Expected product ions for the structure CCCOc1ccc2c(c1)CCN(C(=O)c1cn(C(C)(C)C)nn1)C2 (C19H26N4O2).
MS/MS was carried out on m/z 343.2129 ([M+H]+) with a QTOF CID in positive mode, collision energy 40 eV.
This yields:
-----
96.020=5 <C3H2N3O+>
121.066=7 <C8H9O+>
133.053=3
133.066=11 <C9H9O+>
146.061=13 <C9H8NO+>
148.077=100 <C9H10NO+>
157.066=3 <C11H9O+>
163.113=4 <C11H15O+>
188.108=11 <C12H14NO+>
190.123=67 <C12H16NO+>
192.139=3 <C12H18NO+>
-----
CCS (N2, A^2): 193.9
